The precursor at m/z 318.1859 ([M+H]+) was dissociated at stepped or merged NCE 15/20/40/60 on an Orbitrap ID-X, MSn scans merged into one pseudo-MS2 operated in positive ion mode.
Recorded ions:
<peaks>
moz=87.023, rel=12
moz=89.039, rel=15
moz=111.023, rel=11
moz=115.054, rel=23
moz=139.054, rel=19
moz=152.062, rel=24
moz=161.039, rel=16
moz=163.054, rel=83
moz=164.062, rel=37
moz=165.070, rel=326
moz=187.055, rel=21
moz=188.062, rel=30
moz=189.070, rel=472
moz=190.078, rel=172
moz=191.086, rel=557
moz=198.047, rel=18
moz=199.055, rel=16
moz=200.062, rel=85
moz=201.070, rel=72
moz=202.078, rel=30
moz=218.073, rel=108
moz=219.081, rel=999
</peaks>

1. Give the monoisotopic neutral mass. 317.1780
2. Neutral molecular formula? C22H23NO
3. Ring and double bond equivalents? 12
4. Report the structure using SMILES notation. O=C1C(=Cc2ccccc2)C(NC2CCCCC2)c2ccccc21
5. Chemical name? (E/Z)-BCI
